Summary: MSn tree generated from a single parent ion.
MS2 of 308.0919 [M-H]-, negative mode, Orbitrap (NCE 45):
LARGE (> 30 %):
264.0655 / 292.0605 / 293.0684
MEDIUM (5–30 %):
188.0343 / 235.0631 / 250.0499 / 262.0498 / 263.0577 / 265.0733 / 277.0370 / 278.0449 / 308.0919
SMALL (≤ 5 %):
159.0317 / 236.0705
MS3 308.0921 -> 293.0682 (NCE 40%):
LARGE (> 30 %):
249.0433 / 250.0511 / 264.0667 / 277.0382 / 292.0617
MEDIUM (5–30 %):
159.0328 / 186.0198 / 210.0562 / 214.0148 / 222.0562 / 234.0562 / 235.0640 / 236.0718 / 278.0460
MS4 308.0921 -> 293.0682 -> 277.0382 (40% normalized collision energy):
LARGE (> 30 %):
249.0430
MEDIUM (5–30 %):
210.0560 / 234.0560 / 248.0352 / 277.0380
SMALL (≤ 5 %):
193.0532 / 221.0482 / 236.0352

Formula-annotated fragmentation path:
C18H14NO4- -(CH3)-> C17H11NO4- -(CH4)-> C16H7NO4-
Q: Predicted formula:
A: C18H15NO4
Q: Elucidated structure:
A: COc1cc(OC)c2c(=O)c(C(=O)c3ccccc3)c[nH]c2c1
